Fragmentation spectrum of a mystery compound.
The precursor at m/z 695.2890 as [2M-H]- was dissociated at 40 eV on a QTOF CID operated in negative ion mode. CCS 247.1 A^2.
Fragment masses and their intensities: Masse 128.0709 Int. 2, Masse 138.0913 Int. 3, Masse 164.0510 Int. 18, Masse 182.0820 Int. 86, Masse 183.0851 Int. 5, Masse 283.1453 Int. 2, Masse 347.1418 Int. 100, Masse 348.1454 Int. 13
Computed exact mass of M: 348.1485
Annotation, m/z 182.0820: C9H12NO3-
From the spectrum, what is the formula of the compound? C18H21FN2O4
Rings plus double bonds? 9
Substructures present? carboxylic acid; amide; lactam; benzene ring; piperidine; aryl fluoride
Structure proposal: O=C(CCN1C(=O)CCc2cc(F)ccc21)N1CCCC(C(=O)O)C1
